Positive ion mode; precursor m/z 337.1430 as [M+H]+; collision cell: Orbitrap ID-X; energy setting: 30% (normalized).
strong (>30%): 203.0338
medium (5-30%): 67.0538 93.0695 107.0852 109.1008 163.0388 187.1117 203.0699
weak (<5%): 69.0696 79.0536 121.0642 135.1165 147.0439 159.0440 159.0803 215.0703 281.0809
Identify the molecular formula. C21H20O4. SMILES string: C=C(C)C=CCC(C)=CCOc1c2ccoc2cc2oc(=O)ccc12. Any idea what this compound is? Anhydronotoptol.
